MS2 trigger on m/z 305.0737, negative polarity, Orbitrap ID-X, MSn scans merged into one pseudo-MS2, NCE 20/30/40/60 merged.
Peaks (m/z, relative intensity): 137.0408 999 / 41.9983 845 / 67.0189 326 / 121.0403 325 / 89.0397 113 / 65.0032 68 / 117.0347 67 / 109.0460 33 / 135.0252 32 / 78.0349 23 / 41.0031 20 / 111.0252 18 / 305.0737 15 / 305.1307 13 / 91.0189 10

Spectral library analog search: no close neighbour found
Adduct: [M-H]-
Formula: C15H12F2N2O3
Annotate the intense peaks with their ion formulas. 137.0408 C8H6FO-, 121.0403 C6H5N2O-, 41.9983 CNO-
In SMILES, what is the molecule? O=C(O)CC(NC(=O)c1ccncc1)c1ccc(F)cc1F
